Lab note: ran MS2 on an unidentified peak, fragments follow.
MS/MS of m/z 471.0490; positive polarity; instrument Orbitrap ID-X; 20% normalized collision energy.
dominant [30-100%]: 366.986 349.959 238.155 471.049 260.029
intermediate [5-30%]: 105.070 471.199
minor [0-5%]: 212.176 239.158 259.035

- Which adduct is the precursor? [M+H]+
- What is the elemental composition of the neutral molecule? C21H19BrN4O2S
- What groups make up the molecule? amide; thioether; benzene ring; furan; aryl bromide
- Give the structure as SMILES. n1nc(SCC(=O)NC(C)c2ccccc2)n(C)c1-c1cc2cc(Br)ccc2o1
- Identified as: 2-{[5-(5-bromo-1-benzofuran-2-yl)-4-methyl-4H-1,2,4-triazol-3-yl]sulfanyl}-N-(1-phenylethyl)acetamide
